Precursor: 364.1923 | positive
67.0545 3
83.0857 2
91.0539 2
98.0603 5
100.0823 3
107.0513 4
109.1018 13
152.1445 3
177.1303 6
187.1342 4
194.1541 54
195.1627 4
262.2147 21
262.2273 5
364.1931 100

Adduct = [M+Na]+
Candidate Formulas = C18H31NO3S (+1.8 ppm), C13H32ClN5OS (+4.3 ppm), C12H32N5O2PS (+4.8 ppm), C14H33ClN3O2P (+9.3 ppm); 26 CHNOPSFCl formulas within 10 ppm
Formula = C18H31NO3S
Fragments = 195.1627 C12H21NO+; 194.1541 C12H20NO+; 109.1018 C8H13+; 107.0513 C4H11OS+; 98.0603 C5H8NO+
Smiles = CS(=O)(=O)CC1(CC(=O)N2CCCC3(CCCCCC3)C2)CC1
Instrument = Bruker timsTOF Pro 2
Collision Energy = 40 eV
Ccs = 247.4
